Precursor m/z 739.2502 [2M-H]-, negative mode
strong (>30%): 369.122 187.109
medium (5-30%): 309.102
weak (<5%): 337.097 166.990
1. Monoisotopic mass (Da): 370.1295
2. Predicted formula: C17H23ClN2O5
3. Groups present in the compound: carboxylic acid, amide, methoxy, tertiary amine, benzene ring, morpholine, aryl chloride
4. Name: 2-[({4-[2-(5-chloro-2-methoxyphenyl)acetyl]morpholin-2-yl}methyl)(methyl)amino]acetic acid
5. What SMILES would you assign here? C1CN(C(=O)Cc2cc(Cl)ccc2OC)CC(CN(C)CC(=O)O)O1
6. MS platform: Bruker timsTOF Pro 2
7. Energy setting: 40 eV
8. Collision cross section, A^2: 260.6
